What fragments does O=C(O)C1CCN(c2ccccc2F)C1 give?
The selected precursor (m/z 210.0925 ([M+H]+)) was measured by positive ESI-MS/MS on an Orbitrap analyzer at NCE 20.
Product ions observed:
- MAJOR (30-100%): 164.0871 [C10H11FN+] 192.0820 [C11H11FNO+] 210.0925 [C11H13FNO2+]
- MINOR (0-5%): 69.0334 [C4H5O+] 124.0558 [C7H7FN+] 162.0714 [C10H9FN+]
